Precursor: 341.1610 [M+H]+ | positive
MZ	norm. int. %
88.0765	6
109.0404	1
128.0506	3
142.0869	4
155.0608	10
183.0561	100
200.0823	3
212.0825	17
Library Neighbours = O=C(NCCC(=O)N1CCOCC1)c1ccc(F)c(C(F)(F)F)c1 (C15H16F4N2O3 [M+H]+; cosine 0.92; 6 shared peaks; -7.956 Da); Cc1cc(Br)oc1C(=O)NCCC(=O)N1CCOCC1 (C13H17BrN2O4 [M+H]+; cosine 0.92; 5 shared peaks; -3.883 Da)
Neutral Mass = 340.1535
Formula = C18H20N4O3
Fragments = 212.0825 C12H10N3O+; 183.0561 C11H7N2O+; 155.0608 C10H7N2+; 142.0869 C7H12NO2+; 88.0765 C4H10NO+
Smiles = O=C(NCCC(=O)N1CCOCC1)c1cnc(-c2ccccc2)nc1
Instrument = Bruker timsTOF Pro 2
Collision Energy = 40 eV
Ccs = 191.2
